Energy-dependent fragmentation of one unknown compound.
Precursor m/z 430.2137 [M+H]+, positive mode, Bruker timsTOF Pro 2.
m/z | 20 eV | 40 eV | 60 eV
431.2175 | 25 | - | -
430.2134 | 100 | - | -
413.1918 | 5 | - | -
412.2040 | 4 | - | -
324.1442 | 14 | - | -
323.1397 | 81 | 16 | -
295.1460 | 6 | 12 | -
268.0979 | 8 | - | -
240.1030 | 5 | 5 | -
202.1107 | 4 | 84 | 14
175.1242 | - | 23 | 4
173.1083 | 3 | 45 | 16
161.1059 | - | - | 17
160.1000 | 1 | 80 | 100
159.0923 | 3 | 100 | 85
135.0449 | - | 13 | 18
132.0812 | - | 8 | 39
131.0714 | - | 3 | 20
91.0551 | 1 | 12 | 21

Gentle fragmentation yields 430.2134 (C26H28N3O3+) as the main ion, while stronger fragmentation makes 160.1000 (C10H12N2+) the main ion.
1. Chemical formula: C26H27N3O3
2. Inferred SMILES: c1ccc(CNC(=O)c2ccccc2OCC(=O)N2CCN(c3ccccc3)CC2)cc1
